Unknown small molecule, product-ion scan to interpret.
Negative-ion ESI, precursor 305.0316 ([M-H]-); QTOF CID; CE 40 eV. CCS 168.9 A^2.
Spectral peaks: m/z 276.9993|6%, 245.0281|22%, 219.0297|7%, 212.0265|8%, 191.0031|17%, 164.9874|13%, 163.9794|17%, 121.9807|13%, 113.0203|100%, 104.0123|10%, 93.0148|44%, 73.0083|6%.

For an [M-H]- ion, the uncharged species has mass 305.0316 + 1.0073 = 306.0389 Da.
Taking C13H8F2N4OS from the 75 candidates at 10 ppm (+0.6 ppm error, RDBE 11).
MS2 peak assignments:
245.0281 C11H3F2N4O-, loss of C2H4S
191.0031 C7H3N4OS-, loss of C6H4F2
164.9874 C5HN4OS-, loss of C8H6F2
163.9794 C5N4OS-, loss of C8H7F2
121.9807 C4N3S-, loss of C9H7F2NO
113.0203 C6H3F2-, loss of C7H4N4OS
93.0148 C6H2F-, loss of C7H5FN4OS
Bond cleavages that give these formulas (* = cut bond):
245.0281 *c1nc(NC(=O)c2cccc(F)c2F)c(C#N)n1*
191.0031 *C(=O)Nc1nc2n(c1C#N)CCS2
113.0203 *c1cccc(F)c1F
Output: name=N-{5-cyano-2H,3H-imidazo[2,1-b][1,3]thiazol-6-yl}-2,3-difluorobenzamide; formula=C13H8F2N4OS; smiles=N#Cc1c(NC(=O)c2cccc(F)c2F)nc2n1CCS2
